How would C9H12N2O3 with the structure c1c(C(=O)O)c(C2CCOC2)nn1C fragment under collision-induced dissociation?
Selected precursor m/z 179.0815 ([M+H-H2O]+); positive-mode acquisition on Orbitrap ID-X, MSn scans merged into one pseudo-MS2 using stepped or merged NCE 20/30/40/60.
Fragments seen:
m/z (Th)	rel. int.
42.0339	71
65.0385	349
86.0036	64
91.0416	63
92.0494	290
95.0603	285
118.0526	128
123.0552	364
123.0915	522
133.0759	999
151.0864	525
179.0814	188
